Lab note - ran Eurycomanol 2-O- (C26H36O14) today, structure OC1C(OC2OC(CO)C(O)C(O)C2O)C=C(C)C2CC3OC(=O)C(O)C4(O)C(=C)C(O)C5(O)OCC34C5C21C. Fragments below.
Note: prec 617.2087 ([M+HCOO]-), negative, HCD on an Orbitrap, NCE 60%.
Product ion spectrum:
strong (>30%): 59.0134 71.0134 101.0240 283.1338
medium (5-30%): 85.0291 89.0240 99.0448 113.0242 125.0241 267.1025 299.1284 301.1446
